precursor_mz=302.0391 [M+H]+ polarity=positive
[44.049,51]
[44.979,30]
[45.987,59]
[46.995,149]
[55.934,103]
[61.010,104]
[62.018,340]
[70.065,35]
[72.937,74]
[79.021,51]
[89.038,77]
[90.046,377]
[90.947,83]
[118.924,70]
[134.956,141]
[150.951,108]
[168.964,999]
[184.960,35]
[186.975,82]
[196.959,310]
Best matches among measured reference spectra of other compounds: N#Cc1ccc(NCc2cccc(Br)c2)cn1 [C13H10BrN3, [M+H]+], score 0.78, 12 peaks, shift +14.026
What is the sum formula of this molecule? C12H16BrNO3
Instrument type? Orbitrap ID-X
CE: 60% (normalized)
